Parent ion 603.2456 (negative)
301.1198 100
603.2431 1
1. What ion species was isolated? [2M-H]-
2. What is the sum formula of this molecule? C16H18N2O4
3. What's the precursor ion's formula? C32H35N4O8-
4. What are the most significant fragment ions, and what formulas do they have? 301.1198 C16H17N2O4-
5. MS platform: Bruker timsTOF Pro 2
6. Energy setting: 20 eV
7. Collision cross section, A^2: 237.2
